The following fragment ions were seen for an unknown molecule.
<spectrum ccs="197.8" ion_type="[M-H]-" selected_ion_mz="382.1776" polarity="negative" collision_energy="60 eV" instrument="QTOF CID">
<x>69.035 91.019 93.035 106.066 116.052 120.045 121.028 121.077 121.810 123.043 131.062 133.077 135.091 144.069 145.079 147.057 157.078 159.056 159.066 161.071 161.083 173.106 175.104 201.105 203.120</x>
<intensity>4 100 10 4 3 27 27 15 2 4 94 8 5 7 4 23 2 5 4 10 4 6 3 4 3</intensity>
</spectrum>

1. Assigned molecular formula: C21H25N3O4
2. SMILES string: CCCC(=O)Nc1cccc(NCC(=O)NCc2ccc3c(c2)OCO3)c1C
